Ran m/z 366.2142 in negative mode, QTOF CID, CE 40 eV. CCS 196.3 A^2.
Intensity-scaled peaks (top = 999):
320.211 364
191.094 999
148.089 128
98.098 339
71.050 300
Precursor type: [M+HCOO]-
Neutral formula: C16H27N5O2
What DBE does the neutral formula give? 6
What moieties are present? urea; morpholine
Molecular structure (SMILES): CCc1nc2n(n1)CC(NC(=O)N1CCOC(C)(CC)C1)CC2
